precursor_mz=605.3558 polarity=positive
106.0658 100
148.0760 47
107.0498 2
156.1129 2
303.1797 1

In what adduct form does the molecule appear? [2M+H]+. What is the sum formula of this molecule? C16H22N4O2. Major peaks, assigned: 148.0760 C9H10NO+, 106.0658 C7H8N+. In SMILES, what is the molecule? CC(=O)Nc1ccc(CNc2nnc(CC(C)(C)C)o2)cc1. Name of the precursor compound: N-[4-({[5-(2,2-dimethylpropyl)-1,3,4-oxadiazol-2-yl]amino}methyl)phenyl]acetamide. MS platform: Bruker timsTOF Pro 2. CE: 60 eV. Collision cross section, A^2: 242.4.
